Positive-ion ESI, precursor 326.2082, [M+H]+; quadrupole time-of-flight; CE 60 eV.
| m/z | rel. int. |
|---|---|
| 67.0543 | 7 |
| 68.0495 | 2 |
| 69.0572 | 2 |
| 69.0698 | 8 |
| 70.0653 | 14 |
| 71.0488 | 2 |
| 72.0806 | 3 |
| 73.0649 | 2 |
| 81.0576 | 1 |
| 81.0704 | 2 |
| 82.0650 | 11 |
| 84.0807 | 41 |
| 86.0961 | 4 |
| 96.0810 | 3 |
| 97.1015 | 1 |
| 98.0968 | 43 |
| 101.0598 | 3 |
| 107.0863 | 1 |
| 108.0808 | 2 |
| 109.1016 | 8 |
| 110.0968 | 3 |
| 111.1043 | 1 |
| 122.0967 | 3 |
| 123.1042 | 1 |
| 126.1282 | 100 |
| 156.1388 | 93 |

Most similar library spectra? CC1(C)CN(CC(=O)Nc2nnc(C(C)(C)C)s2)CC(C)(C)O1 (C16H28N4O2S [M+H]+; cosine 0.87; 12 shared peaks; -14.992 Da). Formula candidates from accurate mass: C17H23N7 (-1.8 ppm), C16H27N3O4 (+2.4 ppm), C15H30F2NO2P (+8.3 ppm); 22 CHNOPSFCl formulas within 10 ppm. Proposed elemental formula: C16H27N3O4. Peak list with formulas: 156.1388 C9H18NO+; 126.1282 C8H16N+; 98.0968 C6H12N+; 84.0807 C5H10N+; 70.0653 C4H8N+. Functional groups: methoxy; tertiary amine; morpholine. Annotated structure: C1(OC)(c2nnc(CN3CC(C)(C)OC(C)(C)C3)o2)CCOC1.
